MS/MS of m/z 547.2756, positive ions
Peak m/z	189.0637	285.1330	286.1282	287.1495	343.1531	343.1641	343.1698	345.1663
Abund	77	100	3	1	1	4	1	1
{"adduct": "[2M+Na]+", "neutral_mass": "262.1430", "formula": "C13H18N4O2", "fragments": "285.1330 C13H18N4NaO2+; 189.0637 C8H10N2NaO2+", "smiles": "Cc1cc(C)n(CC(C)C(=O)Nc2cc(C)on2)n1", "name": "3-(3,5-dimethyl-1H-pyrazol-1-yl)-2-methyl-N-(5-methyl-1,2-oxazol-3-yl)propanamide", "instrument": "Bruker timsTOF Pro 2", "collision_energy": "20/40/60 eV combined", "ccs": "244.5"}
